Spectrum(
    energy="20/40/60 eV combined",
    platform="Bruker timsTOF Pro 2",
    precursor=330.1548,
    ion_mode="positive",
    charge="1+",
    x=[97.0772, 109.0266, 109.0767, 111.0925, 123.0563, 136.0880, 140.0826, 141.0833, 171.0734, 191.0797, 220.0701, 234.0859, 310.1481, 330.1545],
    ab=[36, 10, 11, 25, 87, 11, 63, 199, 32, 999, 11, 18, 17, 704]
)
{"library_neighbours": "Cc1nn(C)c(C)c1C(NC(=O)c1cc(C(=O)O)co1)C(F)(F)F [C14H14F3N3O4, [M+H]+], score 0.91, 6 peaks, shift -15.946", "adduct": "[M+H]+", "formula": "C14H18F3N5O", "fragments": "191.0797 C8H10F3N2+; 140.0826 C6H10N3O+; 123.0563 C6H7N2O+", "smiles": "FC(F)(F)C(NC(=O)c1c(C)cnn1C)c1c(C)nn(C)c1C"}
